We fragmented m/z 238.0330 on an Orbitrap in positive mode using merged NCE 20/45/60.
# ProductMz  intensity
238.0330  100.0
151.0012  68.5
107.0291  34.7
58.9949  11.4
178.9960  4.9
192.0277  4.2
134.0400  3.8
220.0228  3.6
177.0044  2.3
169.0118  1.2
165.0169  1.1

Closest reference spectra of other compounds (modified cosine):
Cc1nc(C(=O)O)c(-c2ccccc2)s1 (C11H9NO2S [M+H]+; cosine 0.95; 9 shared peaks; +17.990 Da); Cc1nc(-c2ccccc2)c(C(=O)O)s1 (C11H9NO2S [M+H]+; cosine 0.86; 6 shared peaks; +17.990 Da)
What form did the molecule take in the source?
[M+H]+
Formulas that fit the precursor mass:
C11H8FNO2S (-1.1 ppm), C9H2F3N5 (-2.1 ppm), C6H9ClFN5S (+2.5 ppm); 9 CHNOPSFCl formulas within 5 ppm
MolecularFormula:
C11H8FNO2S
Formula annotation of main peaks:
220.0228 C11H7FNOS+, 192.0277 C10H7FNS+
Hydrogen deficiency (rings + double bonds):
8
Enter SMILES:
Cc1nc(C(=O)O)c(-c2ccc(F)cc2)s1
